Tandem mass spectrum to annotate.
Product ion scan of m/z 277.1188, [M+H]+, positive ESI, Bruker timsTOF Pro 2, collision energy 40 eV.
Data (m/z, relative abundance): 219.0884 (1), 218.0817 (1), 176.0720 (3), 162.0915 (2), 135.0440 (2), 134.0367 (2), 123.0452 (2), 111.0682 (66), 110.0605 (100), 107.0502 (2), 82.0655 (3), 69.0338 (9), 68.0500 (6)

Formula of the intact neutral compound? C14H16N2O4. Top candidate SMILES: Cc1nc(COc2ccc(OCC(N)=O)cc2)oc1C.
